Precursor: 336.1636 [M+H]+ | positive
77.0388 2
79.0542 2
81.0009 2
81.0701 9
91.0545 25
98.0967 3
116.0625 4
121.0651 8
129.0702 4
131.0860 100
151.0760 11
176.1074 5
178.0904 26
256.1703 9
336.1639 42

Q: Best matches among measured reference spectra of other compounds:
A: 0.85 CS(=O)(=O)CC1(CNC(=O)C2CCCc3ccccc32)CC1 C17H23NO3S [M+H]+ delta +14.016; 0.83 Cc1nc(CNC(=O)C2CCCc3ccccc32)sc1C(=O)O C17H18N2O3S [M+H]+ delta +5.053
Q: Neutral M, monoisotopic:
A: 335.1555
Q: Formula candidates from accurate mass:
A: C18H25NO3S (+2.4 ppm), C11H19F6N5 (+5.5 ppm), C15H23F2NO5 (+5.7 ppm); 35 CHNOPSFCl formulas within 10 ppm
Q: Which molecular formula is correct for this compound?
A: C18H25NO3S
Q: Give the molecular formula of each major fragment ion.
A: 178.0904 C7H16NO2S+; 131.0860 C10H11+; 91.0545 C7H7+
Q: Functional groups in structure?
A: amide, sulfone, benzene ring
Q: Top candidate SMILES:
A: CS(=O)(=O)C1CCCC(NC(=O)C2CCCc3ccccc32)C1
Q: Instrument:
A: Bruker timsTOF Pro 2
Q: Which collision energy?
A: 20/40/60 eV combined
Q: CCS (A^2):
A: 176.2
